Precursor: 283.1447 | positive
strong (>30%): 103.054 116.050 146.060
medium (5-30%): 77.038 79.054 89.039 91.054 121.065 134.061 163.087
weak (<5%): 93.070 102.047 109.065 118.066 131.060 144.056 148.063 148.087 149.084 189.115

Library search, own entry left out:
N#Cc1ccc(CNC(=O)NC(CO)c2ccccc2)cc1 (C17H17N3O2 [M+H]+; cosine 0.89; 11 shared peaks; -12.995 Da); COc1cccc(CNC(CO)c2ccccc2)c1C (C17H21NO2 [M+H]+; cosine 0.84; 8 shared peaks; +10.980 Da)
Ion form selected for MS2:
[M+H]+
Candidate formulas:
C8H20FN6O2P (+1.7 ppm), C17H18N2O2 (+2.1 ppm), C16H23ClO2 (-4.4 ppm), C9H22N4O4S (+4.4 ppm); 23 CHNOPSFCl formulas within 10 ppm
What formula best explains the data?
C17H18N2O2
Label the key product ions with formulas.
146.060 C9H8NO+, 121.065 C8H9O+, 116.050 C8H6N+, 103.054 C8H7+, 77.038 C6H5+
Give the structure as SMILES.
COc1cc(C#N)ccc1CNC(CO)c1ccccc1
MS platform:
Bruker timsTOF Pro 2
Collision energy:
40 eV
CCS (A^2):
170.6
